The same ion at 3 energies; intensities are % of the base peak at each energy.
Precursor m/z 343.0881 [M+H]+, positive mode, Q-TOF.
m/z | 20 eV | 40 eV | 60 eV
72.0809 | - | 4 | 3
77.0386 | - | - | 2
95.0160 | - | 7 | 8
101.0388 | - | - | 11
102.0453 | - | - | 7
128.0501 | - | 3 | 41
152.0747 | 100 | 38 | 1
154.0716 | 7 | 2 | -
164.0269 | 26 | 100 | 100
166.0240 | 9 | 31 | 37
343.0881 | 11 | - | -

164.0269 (C9H7ClN+) becomes the base peak at high energy, while 152.0747 (C5H14NO2S+) holds that role at low energy.
fragments: 164.0269 C9H7ClN+; 152.0747 C5H14NO2S+; 128.0501 C9H6N+; 101.0388 C8H5+
formula: C15H19ClN2O3S
smiles: CC(CS(C)(=O)=O)N(C)C(=O)Cc1c[nH]c2cc(Cl)ccc12
